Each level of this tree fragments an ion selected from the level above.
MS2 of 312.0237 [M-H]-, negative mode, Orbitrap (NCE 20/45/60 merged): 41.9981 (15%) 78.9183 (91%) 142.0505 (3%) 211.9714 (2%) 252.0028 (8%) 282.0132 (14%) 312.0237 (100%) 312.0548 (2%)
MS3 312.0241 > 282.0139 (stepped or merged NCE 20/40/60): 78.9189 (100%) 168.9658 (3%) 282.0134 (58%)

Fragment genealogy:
C13H15BrNO3- -(CH2O)-> C12H13BrNO2-
Formula: C13H16BrNO3
Smiles: c1(C(=O)NC2(CO)CCOC2)cccc(Br)c1C
